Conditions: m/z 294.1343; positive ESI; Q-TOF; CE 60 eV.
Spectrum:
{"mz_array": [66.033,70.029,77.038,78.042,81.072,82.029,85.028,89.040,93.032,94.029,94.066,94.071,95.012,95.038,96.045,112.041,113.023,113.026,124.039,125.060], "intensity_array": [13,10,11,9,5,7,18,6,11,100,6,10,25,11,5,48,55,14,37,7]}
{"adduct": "[M+H]+", "neutral_mass": "293.1263", "candidate_formulas": "C16H23NS2 (-0.6 ppm), C15H19NO5 (+2.4 ppm), C10H20ClN5O3 (+5.3 ppm); 23 CHNOPSFCl formulas within 10 ppm", "formula": "C15H19NO5", "fragments": "124.039 C6H6NO2+; 113.023 C5H5O3+; 95.012 C5H3O2+; 94.029 C5H4NO+; 93.032 C6H5O+; 85.028 C4H5O2+; 77.038 C6H5+; 66.033 C4H4N+", "diagnostic_ions": "77.038 = phenyl", "rdbe": "7", "groups": "carboxylic acid; amide; methoxy; benzene ring", "smiles": "CC(CNC(=O)C1CC1C(=O)O)Oc1cccc(OC)c1"}
